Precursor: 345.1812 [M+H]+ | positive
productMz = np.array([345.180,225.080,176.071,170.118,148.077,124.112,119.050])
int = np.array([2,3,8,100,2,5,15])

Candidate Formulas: C19H24N2O4 (+0.9 ppm), C13H30Cl2N4O2 (-1.9 ppm), C16H31ClF2OS (-3.8 ppm); 51 CHNOPSFCl formulas within 10 ppm
Formula: C19H24N2O4
Fragments: 225.080 C14H11NO2+; 176.071 C10H10NO2+; 170.118 C9H16NO2+; 124.112 C8H14N+; 119.050 C8H7O+
Groups: carboxylic acid; amide; benzene ring; pyrrolidine
Smiles: Cc1ccccc1C(=O)NCC(=O)N1C(C(=O)O)CC2CCCCC21
Name: 1-{2-[(2-methylphenyl)formamido]acetyl}-octahydro-1H-indole-2-carboxylic acid
Instrument: Bruker timsTOF Pro 2
Collision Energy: 20 eV
Ccs: 184.3
